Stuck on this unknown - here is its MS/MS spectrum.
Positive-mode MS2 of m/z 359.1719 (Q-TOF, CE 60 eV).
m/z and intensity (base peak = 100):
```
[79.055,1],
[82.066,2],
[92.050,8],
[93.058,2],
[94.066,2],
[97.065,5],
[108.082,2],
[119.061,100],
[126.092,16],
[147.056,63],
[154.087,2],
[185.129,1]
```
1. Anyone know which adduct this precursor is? [M+H]+
2. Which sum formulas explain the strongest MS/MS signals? 147.056 C8H7N2O+; 126.092 C7H12NO+; 119.061 C7H7N2+; 97.065 C6H9O+; 92.050 C6H6N+
3. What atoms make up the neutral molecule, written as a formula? C18H22N4O4
4. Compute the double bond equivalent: 10
5. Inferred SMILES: CNC(=O)C12CCOCC1CN(C(=O)Cn1c(=O)[nH]c3ccccc31)C2
